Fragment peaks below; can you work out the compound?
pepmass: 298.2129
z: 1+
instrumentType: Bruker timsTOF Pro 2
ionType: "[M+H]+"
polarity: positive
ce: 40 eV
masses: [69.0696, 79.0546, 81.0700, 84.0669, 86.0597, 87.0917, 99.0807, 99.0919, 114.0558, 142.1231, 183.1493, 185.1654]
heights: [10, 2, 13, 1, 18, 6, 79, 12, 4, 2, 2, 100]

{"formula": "C15H27N3O3", "smiles": "CC(=O)NC(C)C(=O)N1CCN(CC2CCOCC2)CC1"}
